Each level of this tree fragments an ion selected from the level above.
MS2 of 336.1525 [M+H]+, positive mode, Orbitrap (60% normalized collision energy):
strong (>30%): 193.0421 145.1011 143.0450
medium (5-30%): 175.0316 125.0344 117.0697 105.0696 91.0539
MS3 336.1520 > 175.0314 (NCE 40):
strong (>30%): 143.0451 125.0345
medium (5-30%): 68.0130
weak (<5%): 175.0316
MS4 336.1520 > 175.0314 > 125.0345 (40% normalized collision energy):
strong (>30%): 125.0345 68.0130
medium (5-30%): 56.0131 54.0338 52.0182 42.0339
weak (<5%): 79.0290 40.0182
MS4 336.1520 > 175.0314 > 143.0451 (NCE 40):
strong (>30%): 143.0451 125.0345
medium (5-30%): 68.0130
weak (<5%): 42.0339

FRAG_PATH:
C17H20F2N3O2+ -(C11H15N)-> C6H5F2N2O2+ -(CF2)-> C5H5N2O2+
Formula	C17H19F2N3O2
Smiles	Cn1nc(C(=O)NC2(C)CCCc3ccccc32)cc1OC(F)F
